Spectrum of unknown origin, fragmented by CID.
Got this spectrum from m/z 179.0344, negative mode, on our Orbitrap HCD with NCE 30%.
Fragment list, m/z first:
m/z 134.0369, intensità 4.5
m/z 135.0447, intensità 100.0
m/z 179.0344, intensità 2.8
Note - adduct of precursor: [M-H]-
Which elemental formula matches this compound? C9H8O4
Assigned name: caffeic acid
Identify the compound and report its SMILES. O=C(O)C=Cc1ccc(O)c(O)c1
Detected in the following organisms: Vitis vinifera, Olea europaea, Actaea racemosa and 432 more
